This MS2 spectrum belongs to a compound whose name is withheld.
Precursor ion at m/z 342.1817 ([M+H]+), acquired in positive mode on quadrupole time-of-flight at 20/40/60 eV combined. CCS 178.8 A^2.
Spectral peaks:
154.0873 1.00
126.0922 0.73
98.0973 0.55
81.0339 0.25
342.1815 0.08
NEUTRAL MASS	341.1739
PRECURSOR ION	C19H24N3O3+
FRAGMENTS	154.0873 C8H12NO2+, 126.0922 C7H12NO+, 98.0973 C6H12N+, 81.0339 C5H5O+
FORMULA	C19H23N3O3
RDBE	10
GROUPS	amide; lactam; pyridine; furan
SMILES	O=C1CCCCCN1CC(=O)N(Cc1cccnc1)Cc1ccco1
